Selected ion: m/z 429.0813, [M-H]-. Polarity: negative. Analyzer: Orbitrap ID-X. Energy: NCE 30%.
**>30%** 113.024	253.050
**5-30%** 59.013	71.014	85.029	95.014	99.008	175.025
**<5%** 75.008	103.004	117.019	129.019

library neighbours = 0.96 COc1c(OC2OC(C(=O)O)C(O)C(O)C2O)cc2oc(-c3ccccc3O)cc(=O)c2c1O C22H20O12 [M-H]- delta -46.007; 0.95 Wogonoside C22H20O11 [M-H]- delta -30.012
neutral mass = 430.0900
formula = C21H18O10
precursor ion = C21H17O10-
neutral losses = C6H8O6 (an anhydro-hexuronic acid) to 253.050
np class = Shikimates and Phenylpropanoids / Flavonoids
smiles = O=C(O)C1OC(Oc2cc(O)c3c(=O)cc(-c4ccccc4)oc3c2)C(O)C(O)C1O
name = Chrysin 7-glucuronide
reported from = Scutellaria comosa, Scutellaria schachristanica and 9 more
